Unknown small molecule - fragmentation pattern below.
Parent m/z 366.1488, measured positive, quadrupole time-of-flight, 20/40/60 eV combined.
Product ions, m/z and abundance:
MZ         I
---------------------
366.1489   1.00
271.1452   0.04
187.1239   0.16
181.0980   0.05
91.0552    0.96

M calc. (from [M+H]+): 366.1488 - 1.0073 = 365.1415 Da
formula_candidates=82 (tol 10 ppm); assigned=C17H23N3O4S; error=+1.6 ppm; rdbe=8
Candidate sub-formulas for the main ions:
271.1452 C16H19N2O2+, loss of CH5NO2S
187.1239 C12H15N2+, loss of C5H9NO4S
181.0980 C9H13N2O2+, loss of C8H11NO2S
91.0552 C7H7+, loss of C10H17N3O4S; benzyl/tropylium
ID: CCOC(=O)C(NS(C)(=O)=O)c1c(C)nn(Cc2ccccc2)c1C  FORMULA: C17H23N3O4S
